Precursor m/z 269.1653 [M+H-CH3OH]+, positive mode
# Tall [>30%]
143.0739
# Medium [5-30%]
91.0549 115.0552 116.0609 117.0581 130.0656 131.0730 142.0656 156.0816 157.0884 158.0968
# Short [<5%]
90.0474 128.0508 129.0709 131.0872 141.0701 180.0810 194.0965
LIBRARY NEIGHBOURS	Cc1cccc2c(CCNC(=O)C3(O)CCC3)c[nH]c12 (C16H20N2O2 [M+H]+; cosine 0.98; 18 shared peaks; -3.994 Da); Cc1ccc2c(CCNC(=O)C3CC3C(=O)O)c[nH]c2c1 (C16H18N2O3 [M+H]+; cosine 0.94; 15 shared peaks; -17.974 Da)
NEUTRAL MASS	300.1838
FORMULA	C18H24N2O2
SMILES	C(CNC(=O)CC1(OC)CCC1)c1c[nH]c2c(C)cccc12
INSTRUMENT	Bruker timsTOF Pro 2
COLLISION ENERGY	60 eV
CCS	163.0
